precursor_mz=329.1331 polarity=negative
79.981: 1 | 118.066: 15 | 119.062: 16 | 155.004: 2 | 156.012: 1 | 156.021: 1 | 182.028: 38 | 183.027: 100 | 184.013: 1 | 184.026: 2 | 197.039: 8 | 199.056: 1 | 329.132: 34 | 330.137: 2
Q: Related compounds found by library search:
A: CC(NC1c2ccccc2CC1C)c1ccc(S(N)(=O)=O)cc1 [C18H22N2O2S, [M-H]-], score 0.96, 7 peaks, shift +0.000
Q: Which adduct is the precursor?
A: [M-H]-
Q: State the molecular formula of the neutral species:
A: C18H22N2O2S
Q: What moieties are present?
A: secondary amine; sulfonamide; benzene ring
Q: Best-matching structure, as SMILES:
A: CC(NC1CCCc2ccccc21)c1ccc(S(N)(=O)=O)cc1
Q: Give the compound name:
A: 4-{1-[(1,2,3,4-tetrahydronaphthalen-1-yl)amino]ethyl}benzene-1-sulfonamide
Q: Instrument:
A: Bruker timsTOF Pro 2
Q: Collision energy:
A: 40 eV
Q: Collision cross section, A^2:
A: 191.0
